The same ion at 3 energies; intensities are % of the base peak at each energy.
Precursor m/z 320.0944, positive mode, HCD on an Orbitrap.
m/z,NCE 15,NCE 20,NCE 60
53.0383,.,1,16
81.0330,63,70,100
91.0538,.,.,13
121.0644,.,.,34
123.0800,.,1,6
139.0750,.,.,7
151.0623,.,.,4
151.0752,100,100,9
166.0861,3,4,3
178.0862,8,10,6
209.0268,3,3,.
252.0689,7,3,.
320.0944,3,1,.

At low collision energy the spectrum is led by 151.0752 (C9H11O2+); at high energy, 81.0330 (C5H5O+) takes over.
- Precursor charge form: [M+H]+
- Key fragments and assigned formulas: 151.0752 C9H11O2+; 121.0644 C8H9O+; 91.0538 C7H7+; 81.0330 C5H5O+; 53.0383 C4H5+
- What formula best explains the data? C16H17NO4S
- Top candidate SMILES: COc1ccc(OC)c(C2SCC(=O)N2Cc2ccco2)c1
- Which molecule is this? 2-(2,5-dimethoxyphenyl)-3-(2-furylmethyl)-1,3-thiazolidin-4-one
